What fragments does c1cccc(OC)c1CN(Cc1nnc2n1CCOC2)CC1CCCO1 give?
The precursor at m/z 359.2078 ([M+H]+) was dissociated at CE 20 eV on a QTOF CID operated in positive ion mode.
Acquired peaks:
121.0651 ... 14 [C8H9O+]
234.1495 ... 100 [C14H20NO2+]
246.1240 ... 6
359.2083 ... 21 [C19H27N4O3+]
CCS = 179.1
